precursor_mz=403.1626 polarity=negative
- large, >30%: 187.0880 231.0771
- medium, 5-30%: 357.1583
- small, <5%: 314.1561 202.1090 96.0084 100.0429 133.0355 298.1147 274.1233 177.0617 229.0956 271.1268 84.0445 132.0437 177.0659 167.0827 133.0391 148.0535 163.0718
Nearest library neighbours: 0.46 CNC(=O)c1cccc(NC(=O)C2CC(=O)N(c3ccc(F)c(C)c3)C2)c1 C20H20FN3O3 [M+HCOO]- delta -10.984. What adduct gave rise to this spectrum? [M+HCOO]-. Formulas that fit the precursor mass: C18H22N4O4 (+0.8 ppm), C14H30O8S (-4.9 ppm), C18H27FO4S (+8.3 ppm); 67 CHNOPSFCl formulas within 10 ppm. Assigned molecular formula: C18H22N4O4. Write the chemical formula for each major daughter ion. 357.1583 C18H21N4O4-; 187.0880 C11H11N2O-. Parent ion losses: CH2O2 (formic acid from the adduct) to 357.1583. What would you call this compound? 2-(4-{1-[(4-methoxyphenyl)methyl]-1H-pyrazole-4-carbonyl}morpholin-2-yl)acetamide. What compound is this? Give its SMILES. COc1ccc(Cn2cc(C(=O)N3CCOC(CC(N)=O)C3)cn2)cc1. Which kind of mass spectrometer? Bruker timsTOF Pro 2. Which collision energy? 40 eV. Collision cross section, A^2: 194.9.
